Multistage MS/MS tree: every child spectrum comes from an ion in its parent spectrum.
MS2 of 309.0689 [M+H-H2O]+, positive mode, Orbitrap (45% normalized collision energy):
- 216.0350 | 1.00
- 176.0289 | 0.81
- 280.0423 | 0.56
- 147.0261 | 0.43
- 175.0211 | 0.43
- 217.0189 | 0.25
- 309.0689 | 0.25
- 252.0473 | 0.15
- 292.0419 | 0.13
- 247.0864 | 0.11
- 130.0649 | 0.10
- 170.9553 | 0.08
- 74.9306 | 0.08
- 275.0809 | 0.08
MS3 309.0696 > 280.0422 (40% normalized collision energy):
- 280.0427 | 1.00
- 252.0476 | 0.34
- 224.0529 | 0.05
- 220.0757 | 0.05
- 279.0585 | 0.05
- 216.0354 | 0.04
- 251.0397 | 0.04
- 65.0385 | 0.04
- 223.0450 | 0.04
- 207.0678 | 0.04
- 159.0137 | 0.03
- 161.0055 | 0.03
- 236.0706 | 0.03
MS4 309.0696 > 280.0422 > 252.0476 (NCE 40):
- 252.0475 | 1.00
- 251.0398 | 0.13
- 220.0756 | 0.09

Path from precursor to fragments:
C17H13N2O2S+ -(CH3N)-> C16H10NO2S+ -(CO)-> C15H10NOS+
{"formula": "C17H14N2O3S", "smiles": "OC(CNc1nc2ccccc2o1)c1ccc(-c2ccco2)s1"}
